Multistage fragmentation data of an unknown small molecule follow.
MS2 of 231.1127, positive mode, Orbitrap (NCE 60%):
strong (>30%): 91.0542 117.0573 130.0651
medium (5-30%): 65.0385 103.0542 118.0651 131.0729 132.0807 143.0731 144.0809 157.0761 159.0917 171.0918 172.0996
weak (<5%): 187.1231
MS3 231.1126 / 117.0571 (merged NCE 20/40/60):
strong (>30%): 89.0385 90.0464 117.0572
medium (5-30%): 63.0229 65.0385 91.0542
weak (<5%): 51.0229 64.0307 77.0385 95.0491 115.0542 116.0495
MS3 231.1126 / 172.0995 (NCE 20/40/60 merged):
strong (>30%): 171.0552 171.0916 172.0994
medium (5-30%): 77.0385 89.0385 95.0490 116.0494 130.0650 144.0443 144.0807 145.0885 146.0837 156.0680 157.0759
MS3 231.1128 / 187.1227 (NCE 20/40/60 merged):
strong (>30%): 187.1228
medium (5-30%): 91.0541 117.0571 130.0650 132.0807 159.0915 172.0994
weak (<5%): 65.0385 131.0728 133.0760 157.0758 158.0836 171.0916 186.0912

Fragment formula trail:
C13H15N2O2+, minus C2H3O2 gives C11H12N2+
C13H15N2O2+, minus CO2 gives C12H15N2+
1. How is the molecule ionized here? [M+H]+
2. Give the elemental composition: C13H14N2O2
3. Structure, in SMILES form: CCc1c(C(=O)O)cnn1-c1ccccc1C
